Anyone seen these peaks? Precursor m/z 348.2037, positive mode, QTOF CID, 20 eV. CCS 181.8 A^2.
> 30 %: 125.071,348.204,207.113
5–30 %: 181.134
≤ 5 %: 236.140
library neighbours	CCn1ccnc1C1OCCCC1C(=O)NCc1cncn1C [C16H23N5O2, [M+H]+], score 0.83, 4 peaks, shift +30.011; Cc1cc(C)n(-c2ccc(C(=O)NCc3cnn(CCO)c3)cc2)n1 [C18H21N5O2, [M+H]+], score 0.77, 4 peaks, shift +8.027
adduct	[M+H]+
candidate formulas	C14H26FN5O4 (-1.3 ppm), C17H25N5O3 (+2.0 ppm), C17H28ClF2N3 (+7.0 ppm), C14H26F5N3O (-9.2 ppm); 24 CHNOPSFCl formulas within 10 ppm
formula	C17H25N5O3
precursor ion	C17H26N5O3+
smiles	CCn1ccnc1C1OCCCC1C(=O)NCc1cn(C)nc1OC
